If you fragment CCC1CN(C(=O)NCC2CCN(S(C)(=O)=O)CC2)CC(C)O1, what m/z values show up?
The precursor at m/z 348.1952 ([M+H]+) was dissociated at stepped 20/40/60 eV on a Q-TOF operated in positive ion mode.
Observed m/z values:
High (30-100%): [130.1232 [C7H16NO+] / 156.1026 [C8H14NO2+] / 348.1956 [C15H30N3O4S+]]
Mid (5-30%): [70.0658 [C4H8N+] / 84.0447 [C4H6NO+] / 112.1125 [C7H14N+] / 176.0744 [C7H14NO2S+] / 219.0802 [C8H15N2O3S+]]
Low (0-5%): [73.0651 [C4H9O+] / 84.0813 [C5H10N+] / 88.0762 [C4H10NO+] / 98.0967 [C6H12N+]]
CCS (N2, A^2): 183.9
